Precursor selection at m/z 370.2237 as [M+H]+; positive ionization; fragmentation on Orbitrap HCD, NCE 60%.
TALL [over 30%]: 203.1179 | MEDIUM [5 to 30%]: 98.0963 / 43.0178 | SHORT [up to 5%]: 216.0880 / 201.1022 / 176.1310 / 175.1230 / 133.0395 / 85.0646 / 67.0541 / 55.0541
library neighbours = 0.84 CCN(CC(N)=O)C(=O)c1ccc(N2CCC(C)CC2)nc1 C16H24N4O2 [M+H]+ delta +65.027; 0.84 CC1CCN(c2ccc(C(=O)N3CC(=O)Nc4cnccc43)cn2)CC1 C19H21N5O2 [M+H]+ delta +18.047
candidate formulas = C20H27N5O2 (-0.1 ppm), C16H32FNO7 (+0.4 ppm), C15H30F3N5S (-2.6 ppm), C14H33Cl2N7 (-2.8 ppm), C17H33F2NO3S (+4.1 ppm); 16 CHNOPSFCl formulas within 5 ppm
formula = C20H27N5O2
fragments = 203.1179 C12H15N2O+, 201.1022 C12H13N2O+, 176.1310 C11H16N2+, 133.0395 C7H5N2O+, 98.0963 C6H12N+, 67.0541 C5H7+, 55.0541 C4H7+, 43.0178 C2H3O+
smiles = CC1CCN(c2ccc(C(=O)Nc3cnn(CC4CCCO4)c3)cn2)CC1
